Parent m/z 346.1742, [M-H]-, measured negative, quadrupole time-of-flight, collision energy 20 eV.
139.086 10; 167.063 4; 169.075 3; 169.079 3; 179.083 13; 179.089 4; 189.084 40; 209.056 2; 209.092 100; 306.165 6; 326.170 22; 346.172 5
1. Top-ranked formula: C16H24F3N3O2
2. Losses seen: FH (hydrogen fluoride) to 326.170
3. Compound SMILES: O=C1CC2(NC(=O)NC(C3CCCC3)C(F)(F)F)CCCCC2N1
4. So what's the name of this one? rac-3-[(3aR,7aS)-2-oxo-octahydro-1H-indol-3a-yl]-1-(1-cyclopentyl-2,2,2-trifluoroethyl)urea
